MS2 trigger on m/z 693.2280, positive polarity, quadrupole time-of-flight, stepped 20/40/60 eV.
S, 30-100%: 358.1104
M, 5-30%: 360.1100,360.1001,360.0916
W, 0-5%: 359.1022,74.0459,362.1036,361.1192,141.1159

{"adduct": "[2M+Na]+", "formula": "C17H19ClFN3O"}
